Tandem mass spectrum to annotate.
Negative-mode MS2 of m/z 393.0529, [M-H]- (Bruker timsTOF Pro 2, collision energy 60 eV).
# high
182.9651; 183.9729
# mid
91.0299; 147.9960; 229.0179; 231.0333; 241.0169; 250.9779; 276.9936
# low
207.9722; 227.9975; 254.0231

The [M-H]- assignment implies a neutral mass of 393.0529 + 1.0073 = 394.0602 Da.
224 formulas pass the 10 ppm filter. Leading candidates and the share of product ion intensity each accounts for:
C17H16Cl2N4O3 +0.6 ppm, 98%
C16H16ClN4O4P +1.0 ppm, 100%
C11H13F3N8OS2 -1.0 ppm, 97%
C13H11FN8O4S -1.6 ppm, 100%
Tie-break: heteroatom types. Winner C17H16Cl2N4O3 (+0.6 ppm, RDBE 11); runner-up C16H16ClN4O4P needs more element kinds.
Breaking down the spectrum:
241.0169 C13H6ClN2O-, loss of C4H9ClN2O2
229.0179 C12H6ClN2O-, loss of C5H9ClN2O2
183.9729 C8H4Cl2N-, loss of C9H11N3O3
182.9651 C8H3Cl2N-, loss of C9H12N3O3
91.0299 C5H3N2-, loss of C12H12Cl2N2O3
Substructure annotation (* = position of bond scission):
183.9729 *c1[nH]c2ccc(Cl)cc2c1Cl
182.9651 *c1[nH]c2ccc(Cl)cc2c1Cl
Output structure CCc1nnc(C2CC(O)CN2C(=O)c2[nH]c3ccc(Cl)cc3c2Cl)o1, formula C17H16Cl2N4O3.
